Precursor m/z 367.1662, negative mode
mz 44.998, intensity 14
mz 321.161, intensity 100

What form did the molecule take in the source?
[M+HCOO]-
Best-fit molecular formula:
C20H22N2O2
Q: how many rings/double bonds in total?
11
Predicted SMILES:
O=C(CCc1ccccc1)Nc1ccc(CC(=O)NC2CC2)cc1
MS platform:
Orbitrap ID-X
Collision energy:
20% (normalized)
